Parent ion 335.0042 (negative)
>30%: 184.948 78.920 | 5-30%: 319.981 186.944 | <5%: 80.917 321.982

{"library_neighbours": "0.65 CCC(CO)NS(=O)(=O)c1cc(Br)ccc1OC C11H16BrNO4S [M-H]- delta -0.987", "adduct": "[M-H]-", "neutral_mass": "336.0110", "formula": "C14H13BrN2O3", "fragments": "319.981 C13H9BrN2O3-; 184.948 C6H4BrNO-; 78.920 Br-", "rdbe": "9", "smiles": "COc1ccc(NC(=O)c2ccc(C)[nH]c2=O)cc1Br", "instrument": "Bruker timsTOF Pro 2", "collision_energy": "40 eV", "ccs": "169.9"}
